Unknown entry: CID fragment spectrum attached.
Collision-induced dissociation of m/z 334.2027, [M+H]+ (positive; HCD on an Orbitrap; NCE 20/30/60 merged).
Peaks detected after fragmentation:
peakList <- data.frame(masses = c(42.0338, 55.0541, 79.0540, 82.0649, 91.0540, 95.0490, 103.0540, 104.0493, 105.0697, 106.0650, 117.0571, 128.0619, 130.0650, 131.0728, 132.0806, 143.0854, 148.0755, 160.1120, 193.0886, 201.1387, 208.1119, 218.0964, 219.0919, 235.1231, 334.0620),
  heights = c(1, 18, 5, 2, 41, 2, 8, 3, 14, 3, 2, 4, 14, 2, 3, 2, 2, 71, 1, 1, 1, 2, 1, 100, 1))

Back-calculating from [M+H]+, 334.2027 - 1.0073 yields a neutral mass of 333.1954 Da.
Candidates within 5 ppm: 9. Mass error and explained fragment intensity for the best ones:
C20H23N5 +0.2 ppm, 99%
C12H24F5N5 +0.7 ppm, 40%
C17H24FN5O -3.2 ppm, 66%
C19H27NO4 +4.2 ppm, 65%
Result: C20H23N5 explains the most MS/MS signal at +0.2 ppm, RDBE 12.
Subformula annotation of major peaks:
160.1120 C11H14N+, loss of C9H10N4
132.0806 C9H10N+, loss of C11H14N4
130.0650 C9H8N+, loss of C11H16N4
128.0619 C10H8+, loss of C10H16N5
105.0697 C8H9+, loss of C12H15N5
103.0540 C8H7+, loss of C12H17N5
91.0540 C7H7+, loss of C13H17N5; benzyl/tropylium
79.0540 C6H7+, loss of C14H17N5
55.0541 C4H7+, loss of C16H17N5
These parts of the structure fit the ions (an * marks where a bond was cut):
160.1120 *C(C)(CC)N=Cc1ccccc1
132.0806 *C(*)(C)N=Cc1ccccc1
130.0650 *C(*)(C)N=Cc1ccccc1
105.0697 *c1c(C)cccc1C
Annotated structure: N-benzylidene-N-{1-[1-(2,6-dimethylphenyl)-1H-tetraazol-5-yl]-1-methylpropyl}amine (C20H23N5), c1ccc(C)c(-n2nnnc2C(C)(CC)N=Cc2ccccc2)c1C
